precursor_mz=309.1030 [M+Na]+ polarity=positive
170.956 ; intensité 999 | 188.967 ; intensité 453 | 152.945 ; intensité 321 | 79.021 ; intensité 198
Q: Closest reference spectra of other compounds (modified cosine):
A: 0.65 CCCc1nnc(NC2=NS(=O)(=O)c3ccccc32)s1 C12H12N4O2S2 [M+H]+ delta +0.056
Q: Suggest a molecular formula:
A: C16H18N2OS
Q: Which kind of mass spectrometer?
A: Orbitrap ID-X
Q: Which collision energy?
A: 30% (normalized)
